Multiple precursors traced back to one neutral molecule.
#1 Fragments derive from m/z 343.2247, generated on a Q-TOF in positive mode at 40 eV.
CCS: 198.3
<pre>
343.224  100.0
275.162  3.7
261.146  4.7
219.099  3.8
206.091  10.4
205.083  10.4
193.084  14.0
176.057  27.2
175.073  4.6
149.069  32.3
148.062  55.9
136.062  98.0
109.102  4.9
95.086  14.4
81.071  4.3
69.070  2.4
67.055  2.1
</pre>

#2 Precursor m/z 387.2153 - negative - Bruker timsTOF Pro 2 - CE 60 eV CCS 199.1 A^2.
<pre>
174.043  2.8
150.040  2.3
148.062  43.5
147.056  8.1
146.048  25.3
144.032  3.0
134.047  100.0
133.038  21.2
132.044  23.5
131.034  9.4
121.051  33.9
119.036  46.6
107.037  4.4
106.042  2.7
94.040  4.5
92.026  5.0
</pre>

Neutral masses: 342.2174 from 343.2247 as [M+H]+; 342.2171 from 387.2153 as [M+HCOO]-.
{"formula": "C18H26N6O", "fragments": "from the [M+H]+ precursor, 193.084 C7H9N6O+; 176.057 C7H6N5O+; 148.062 C6H6N5+; 136.062 C5H6N5+; 95.086 C7H11+", "smiles": "CC1(C)C2CCC(CCNC(=O)Cn3cnc4c(N)ncnc43)C1C2"}
